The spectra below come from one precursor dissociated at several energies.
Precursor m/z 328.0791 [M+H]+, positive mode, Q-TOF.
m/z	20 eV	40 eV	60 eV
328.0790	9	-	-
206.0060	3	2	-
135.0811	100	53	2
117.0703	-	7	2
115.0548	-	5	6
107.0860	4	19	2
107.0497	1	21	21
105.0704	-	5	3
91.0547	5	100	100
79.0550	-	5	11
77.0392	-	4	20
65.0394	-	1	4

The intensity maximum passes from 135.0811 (C9H11O+) at low energy to 91.0547 (C7H7+) at high energy.
{"formula": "C13H17N3O3S2", "smiles": "c1(OCC)ccccc1CNc1nc(C)c(S(N)(=O)=O)s1", "name": "2-{[(2-ethoxyphenyl)methyl]amino}-4-methyl-1,3-thiazole-5-sulfonamide"}
